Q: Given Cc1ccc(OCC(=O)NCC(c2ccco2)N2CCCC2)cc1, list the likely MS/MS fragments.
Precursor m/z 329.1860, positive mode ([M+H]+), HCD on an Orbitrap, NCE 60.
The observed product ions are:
72.0804 (56), 91.0538 (45), 93.0695 (73), 94.0647 (31), 95.0487 (27), 119.0599 (36), 121.0643 (100), 122.0596 (59)
